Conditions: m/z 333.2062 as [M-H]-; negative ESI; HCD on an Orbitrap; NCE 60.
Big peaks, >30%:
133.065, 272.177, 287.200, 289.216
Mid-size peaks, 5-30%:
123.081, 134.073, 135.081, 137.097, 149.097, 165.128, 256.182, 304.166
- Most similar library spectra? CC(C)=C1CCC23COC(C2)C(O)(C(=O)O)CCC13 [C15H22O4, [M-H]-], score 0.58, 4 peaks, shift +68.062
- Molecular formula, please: C20H30O4
- What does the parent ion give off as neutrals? CO2 (carbon dioxide) to 289.216, CH2O2 (formic acid (or H2O + CO)) to 287.200
- Predicted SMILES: CC1C2=CC(=O)OC2(O)CC2C1CCC1C(C)(C)CCC(O)C21C
